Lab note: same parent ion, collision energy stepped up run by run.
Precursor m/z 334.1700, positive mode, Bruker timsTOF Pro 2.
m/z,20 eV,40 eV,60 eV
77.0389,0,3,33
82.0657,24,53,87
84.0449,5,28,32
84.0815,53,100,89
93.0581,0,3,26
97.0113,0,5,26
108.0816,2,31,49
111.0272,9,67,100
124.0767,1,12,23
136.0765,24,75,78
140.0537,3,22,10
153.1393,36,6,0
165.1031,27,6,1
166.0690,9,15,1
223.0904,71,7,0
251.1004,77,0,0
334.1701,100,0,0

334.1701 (C16H24N5OS+) dominates at low energy and 111.0272 (C6H7S+) at high energy.
- What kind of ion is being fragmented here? [M+H]+
- Anyone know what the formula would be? C16H23N5OS
- Proposed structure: C1CC(n2nnc(C(=O)N(C)CCc3cccs3)c2C)CCN1
